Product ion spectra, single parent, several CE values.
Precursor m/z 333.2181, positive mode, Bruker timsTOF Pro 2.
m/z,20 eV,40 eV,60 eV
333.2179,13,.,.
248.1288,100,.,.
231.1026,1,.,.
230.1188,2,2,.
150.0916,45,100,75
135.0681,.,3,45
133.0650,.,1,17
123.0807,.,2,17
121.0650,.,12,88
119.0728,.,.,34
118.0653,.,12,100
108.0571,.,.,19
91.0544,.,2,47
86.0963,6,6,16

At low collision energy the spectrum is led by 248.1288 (C14H18NO3+); at high energy, 118.0653 (C8H8N+) takes over.
1. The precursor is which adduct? [M+H]+
2. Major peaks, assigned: 248.1288 C14H18NO3+, 150.0916 C9H12NO+, 135.0681 C8H9NO+, 133.0650 C9H9O+, 123.0807 C8H11O+, 121.0650 C8H9O+, 119.0728 C8H9N+, 118.0653 C8H8N+
3. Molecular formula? C19H28N2O3
4. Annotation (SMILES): COc1ccc(C(CNC(=O)C2(O)CCC2)N2CCCCC2)cc1
